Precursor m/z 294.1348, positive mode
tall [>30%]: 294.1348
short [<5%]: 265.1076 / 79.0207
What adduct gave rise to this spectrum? [M+H-H2O]+. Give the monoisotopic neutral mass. 311.1382. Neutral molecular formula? C16H17N5O2. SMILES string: Cn1cnc2c(NCC(O)c3ccc4c(c3)CCO4)ncnc21. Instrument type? Orbitrap ID-X. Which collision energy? 20% (normalized).
